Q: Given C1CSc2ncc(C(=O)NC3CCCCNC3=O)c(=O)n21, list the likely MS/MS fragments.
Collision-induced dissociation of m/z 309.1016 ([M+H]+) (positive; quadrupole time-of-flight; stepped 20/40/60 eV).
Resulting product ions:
{"ions": [[84.0807, 0.30, "C5H10N+"], [86.0057, 0.13], [113.0170, 0.24, "C4H5N2S+"], [180.0228, 0.05, "C7H6N3OS+"], [181.0072, 1.00, "C7H5N2O2S+"], [183.0035, 0.07], [198.0333, 0.03, "C7H8N3O2S+"], [291.0916, 0.14, "C13H15N4O2S+"], [309.1017, 0.44, "C13H17N4O3S+"]]}
